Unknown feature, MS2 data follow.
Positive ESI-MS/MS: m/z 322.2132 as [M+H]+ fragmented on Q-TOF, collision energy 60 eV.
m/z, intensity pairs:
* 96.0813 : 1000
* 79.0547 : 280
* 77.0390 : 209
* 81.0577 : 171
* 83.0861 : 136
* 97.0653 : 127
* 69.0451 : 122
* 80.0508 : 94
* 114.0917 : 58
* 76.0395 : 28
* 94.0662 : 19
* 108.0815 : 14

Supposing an [M+H]+ ion, M works out to 322.2132 - 1.0073 = 321.2059 Da.
Elemental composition C17H27N3O3 (+2.1 ppm, RDBE 6), picked from 15 formulas within 10 ppm.
Candidate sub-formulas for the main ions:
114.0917 C6H12NO+, loss of C11H16N2O2
97.0653 C6H9O+, loss of C11H19N3O2
96.0813 C6H10N+, loss of C11H18N2O3
83.0861 C6H11+, loss of C11H17N3O3
81.0577 C5H7N+, loss of C12H21N2O3
80.0508 C5H6N+, loss of C12H22N2O3
79.0547 C6H7+, loss of C11H21N3O3
77.0390 C6H5+, loss of C11H23N3O3
69.0451 C3H5N2+, loss of C14H23NO3
Taken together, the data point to rac-N-[(1R,2R)-2-hydroxy-4-[(1H-imidazol-1-yl)methyl]cyclopentyl]-2-[(1-methylcyclopentyl)oxy]acetamide (C17H27N3O3; n1(CC2CC(O)C(NC(=O)COC3(C)CCCC3)C2)ccnc1).
Stereochemistry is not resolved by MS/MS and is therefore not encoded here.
